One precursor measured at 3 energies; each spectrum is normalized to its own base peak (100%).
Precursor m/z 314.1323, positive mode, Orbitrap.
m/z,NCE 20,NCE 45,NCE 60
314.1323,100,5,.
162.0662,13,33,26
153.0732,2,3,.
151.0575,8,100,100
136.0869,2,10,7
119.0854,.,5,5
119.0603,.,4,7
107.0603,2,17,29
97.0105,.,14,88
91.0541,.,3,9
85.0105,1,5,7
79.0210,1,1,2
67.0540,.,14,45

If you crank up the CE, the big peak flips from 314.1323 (C17H20N3OS+) to 151.0575 (C9H11S+).
Adduct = [M+H]+
Fragments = 162.0662 C8H8N3O+; 151.0575 C9H11S+; 136.0869 C7H10N3+; 107.0603 C6H7N2+; 97.0105 C5H5S+; 67.0540 C5H7+
Formula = C17H19N3OS
Smiles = c12cncnc1CCN(C(=O)C1(c3cccs3)CCCC1)C2
